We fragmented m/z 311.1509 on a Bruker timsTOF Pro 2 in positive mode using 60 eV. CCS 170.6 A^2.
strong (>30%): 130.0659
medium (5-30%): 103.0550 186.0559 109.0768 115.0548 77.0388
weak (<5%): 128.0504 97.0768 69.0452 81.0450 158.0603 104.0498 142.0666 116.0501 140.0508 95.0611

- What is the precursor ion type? [M+H]+
- Which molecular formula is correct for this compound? C17H18N4O2
- Structure, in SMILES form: Cc1c(C(=O)NCC(C)c2ncc[nH]2)c(O)nc2ccccc12
- Exam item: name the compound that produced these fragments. 2-hydroxy-N-[2-(1H-imidazol-2-yl)propyl]-4-methylquinoline-3-carboxamide
